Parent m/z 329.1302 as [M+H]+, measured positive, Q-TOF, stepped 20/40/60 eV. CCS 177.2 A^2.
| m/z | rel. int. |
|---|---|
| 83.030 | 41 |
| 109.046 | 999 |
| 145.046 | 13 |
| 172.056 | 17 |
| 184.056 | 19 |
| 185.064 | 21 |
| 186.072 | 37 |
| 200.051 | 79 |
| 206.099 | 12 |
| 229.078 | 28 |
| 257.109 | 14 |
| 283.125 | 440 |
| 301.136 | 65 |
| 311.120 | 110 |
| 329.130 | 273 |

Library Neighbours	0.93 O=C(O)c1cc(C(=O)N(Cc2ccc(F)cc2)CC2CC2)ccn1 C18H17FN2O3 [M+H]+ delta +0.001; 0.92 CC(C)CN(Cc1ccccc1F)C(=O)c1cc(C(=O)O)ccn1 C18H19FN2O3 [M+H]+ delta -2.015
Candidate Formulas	C18H17FN2O3 (+1.8 ppm), C16H19F3N2S (+2.5 ppm), C13H26ClO5P (+7.0 ppm), C16H16F4N2O (+9.3 ppm); 60 CHNOPSFCl formulas within 10 ppm
Formula	C18H17FN2O3
Fragments	311.120 C18H16FN2O2+; 283.125 C17H16FN2O+; 109.046 C7H6F+
Diagnostic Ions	109.046 = fluorobenzyl
Name	2-[(cyclopropylmethyl)[(4-fluorophenyl)methyl]carbamoyl]pyridine-4-carboxylic acid
Smiles	O=C(O)c1ccnc(C(=O)N(Cc2ccc(F)cc2)CC2CC2)c1
